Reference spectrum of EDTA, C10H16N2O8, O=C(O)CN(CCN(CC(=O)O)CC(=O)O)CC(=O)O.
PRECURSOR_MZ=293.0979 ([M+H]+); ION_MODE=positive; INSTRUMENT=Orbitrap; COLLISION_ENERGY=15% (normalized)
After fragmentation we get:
# BIG PEAKS
160.060
# MID-SIZE PEAKS
115.039 / 132.065 / 144.065 / 162.076 / 163.107 / 293.098
# SMALL PEAKS
247.092
